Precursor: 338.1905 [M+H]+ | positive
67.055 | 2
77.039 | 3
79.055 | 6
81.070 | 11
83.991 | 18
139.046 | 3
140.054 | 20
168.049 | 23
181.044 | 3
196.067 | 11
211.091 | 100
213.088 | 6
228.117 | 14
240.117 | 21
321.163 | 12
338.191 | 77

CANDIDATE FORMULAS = C15H21F2N7 (+1.7 ppm), C17H27N3O2S (+2.4 ppm), C14H31N3O2S2 (-7.5 ppm), C16H26F3NO3 (-9.7 ppm); 30 CHNOPSFCl formulas within 10 ppm
FORMULA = C17H27N3O2S
SMILES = CC(C)(C)c1ncc(C(=O)N2CCNCCC23CCOCC3)s1
INSTRUMENT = Bruker timsTOF Pro 2
COLLISION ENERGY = 20/40/60 eV combined
CCS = 184.6
